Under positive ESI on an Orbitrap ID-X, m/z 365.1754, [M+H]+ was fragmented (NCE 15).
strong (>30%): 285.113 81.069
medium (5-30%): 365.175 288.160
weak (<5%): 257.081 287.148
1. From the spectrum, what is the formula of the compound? C23H24O4
2. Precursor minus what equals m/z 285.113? C6H8
3. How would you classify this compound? Benzene and substituted derivatives / Benzophenones
4. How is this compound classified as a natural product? Polyketides / Phloroglucinols / Acyl phloroglucinols
5. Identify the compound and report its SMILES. CC12CCC3C1C(c1c(cc(O)c(C(=O)c4ccccc4)c1O)O2)C3(C)C
6. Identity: Clusiacyclol A
7. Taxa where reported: Clusia multiflora
